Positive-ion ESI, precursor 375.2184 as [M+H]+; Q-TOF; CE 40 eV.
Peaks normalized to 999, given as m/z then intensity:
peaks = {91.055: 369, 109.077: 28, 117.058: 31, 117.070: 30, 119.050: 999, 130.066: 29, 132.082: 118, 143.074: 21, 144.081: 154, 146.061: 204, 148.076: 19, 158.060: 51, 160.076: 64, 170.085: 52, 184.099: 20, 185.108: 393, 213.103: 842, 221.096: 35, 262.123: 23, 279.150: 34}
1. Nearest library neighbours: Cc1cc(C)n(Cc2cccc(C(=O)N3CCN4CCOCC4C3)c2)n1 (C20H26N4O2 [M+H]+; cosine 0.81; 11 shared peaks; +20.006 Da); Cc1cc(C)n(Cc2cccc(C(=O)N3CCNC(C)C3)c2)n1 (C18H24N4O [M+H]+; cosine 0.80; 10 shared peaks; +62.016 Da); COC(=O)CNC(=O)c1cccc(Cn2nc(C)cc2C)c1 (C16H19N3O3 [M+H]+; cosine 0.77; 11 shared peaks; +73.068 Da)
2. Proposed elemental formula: C23H26N4O
3. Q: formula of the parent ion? C23H27N4O+
4. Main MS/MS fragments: 213.103 C13H13N2O+, 185.108 C12H13N2+, 160.076 C10H10NO+, 146.061 C9H8NO+, 144.081 C10H10N+, 132.082 C9H10N+, 119.050 C8H7O+, 91.055 C7H7+
5. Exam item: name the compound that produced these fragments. (3S,4R)-1-{3-[(3,5-dimethyl-1H-pyrazol-1-yl)methyl]benzoyl}-4-phenylpyrrolidin-3-amine
6. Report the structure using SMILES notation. Cc1cc(C)n(Cc2cccc(C(=O)N3CC(N)C(c4ccccc4)C3)c2)n1
